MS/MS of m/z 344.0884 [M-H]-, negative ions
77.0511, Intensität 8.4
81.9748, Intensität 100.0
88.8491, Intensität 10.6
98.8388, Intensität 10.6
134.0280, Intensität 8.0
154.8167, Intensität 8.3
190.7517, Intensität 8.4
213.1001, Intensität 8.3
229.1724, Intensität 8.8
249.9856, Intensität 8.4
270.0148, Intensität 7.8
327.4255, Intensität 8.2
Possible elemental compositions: C17H16FN3O2S (+2.8 ppm), C10H21Cl2N5O4 (-4.0 ppm), C10H19ClF2N5O2P (+6.9 ppm); 84 CHNOPSFCl formulas within 10 ppm
What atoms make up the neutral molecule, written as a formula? C17H16FN3O2S
Q: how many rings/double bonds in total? 11
What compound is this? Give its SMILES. COc1cc(C(C)NC(=O)c2cnc3snc(C)c3c2)ccc1F
Compound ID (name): N-[1-(4-fluoro-3-methoxyphenyl)ethyl]-3-methyl-[1,2]thiazolo[5,4-b]pyridine-5-carboxamide
Instrument: Bruker timsTOF Pro 2
Collision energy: 60 eV
Collision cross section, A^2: 200.3
